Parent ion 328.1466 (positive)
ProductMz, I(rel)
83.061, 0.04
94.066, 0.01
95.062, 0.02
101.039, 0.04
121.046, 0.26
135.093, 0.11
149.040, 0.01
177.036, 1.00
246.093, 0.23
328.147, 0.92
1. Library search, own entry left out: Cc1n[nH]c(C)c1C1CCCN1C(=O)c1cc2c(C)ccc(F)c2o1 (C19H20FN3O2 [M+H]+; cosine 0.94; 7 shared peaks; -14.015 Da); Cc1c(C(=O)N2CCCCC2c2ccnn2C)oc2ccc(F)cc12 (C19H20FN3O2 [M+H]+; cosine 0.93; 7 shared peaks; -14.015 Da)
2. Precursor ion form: [M+H]+
3. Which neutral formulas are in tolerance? C8H19F2N9OS (-2.5 ppm), C18H18FN3O2 (+3.1 ppm), C21H17N3O (+6.6 ppm); 42 CHNOPSFCl formulas within 10 ppm
4. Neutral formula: C18H18FN3O2
5. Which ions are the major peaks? 246.093 C14H13FNO2+; 177.036 C10H6FO2+; 121.046 C8H6F+
6. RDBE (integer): 11
7. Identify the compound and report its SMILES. Cc1ccc(F)c2oc(C(=O)N3CCCC3c3ccnn3C)cc12
8. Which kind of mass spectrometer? Bruker timsTOF Pro 2
9. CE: stepped 20/40/60 eV
10. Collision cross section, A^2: 181.8
